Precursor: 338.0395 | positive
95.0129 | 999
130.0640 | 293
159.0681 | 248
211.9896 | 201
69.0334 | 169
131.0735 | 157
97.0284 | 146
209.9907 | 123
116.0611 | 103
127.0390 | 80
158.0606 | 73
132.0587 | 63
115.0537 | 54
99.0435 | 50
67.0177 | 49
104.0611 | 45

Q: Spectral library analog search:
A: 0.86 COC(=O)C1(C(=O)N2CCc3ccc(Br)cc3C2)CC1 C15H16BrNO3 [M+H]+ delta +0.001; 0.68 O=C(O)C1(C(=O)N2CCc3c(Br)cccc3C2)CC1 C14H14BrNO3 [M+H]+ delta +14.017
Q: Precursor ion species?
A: [M+H]+
Q: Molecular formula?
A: C15H16BrNO3
Q: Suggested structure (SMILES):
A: COC(=O)C1(C(=O)N2CCc3cccc(Br)c3C2)CC1
Q: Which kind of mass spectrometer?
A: Bruker timsTOF Pro 2
Q: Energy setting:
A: 60 eV
Q: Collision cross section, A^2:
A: 162.8
